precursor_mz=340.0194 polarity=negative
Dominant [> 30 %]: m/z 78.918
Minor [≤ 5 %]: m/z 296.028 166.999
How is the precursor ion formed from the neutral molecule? [M-H]-
Top-ranked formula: C14H16BrNO4
Annotate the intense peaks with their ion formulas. 78.918 Br-
Substructure-indicative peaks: 78.918 = bromide
2D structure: COc1cc(Br)ccc1C(=O)N1CCCC(C(=O)O)C1
Instrument: Bruker timsTOF Pro 2
CE: 40 eV
CCS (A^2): 181.2
